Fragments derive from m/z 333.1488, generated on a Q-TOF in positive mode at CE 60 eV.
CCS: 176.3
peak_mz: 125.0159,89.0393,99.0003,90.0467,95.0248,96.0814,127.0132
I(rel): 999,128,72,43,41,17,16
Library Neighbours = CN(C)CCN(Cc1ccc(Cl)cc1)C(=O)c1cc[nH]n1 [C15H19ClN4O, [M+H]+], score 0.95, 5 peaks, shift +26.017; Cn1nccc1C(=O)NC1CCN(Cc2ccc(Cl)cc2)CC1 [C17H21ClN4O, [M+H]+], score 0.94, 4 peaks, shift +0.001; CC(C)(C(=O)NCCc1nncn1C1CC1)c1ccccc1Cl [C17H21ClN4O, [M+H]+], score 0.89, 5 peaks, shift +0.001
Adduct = [M+H]+
Neutral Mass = 332.1404
Candidate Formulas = C9H23Cl2FN8 (+2.6 ppm), C17H21ClN4O (+3.4 ppm), C12H21ClF4N4 (+7.3 ppm), C14H21FN2O6 (+9.5 ppm); 56 CHNOPSFCl formulas within 10 ppm
Formula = C17H21ClN4O
Diagnostic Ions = 125.0159 = chlorobenzyl
Smiles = O=C(NCC1CCN(Cc2ccccc2Cl)CC1)c1cc[nH]n1
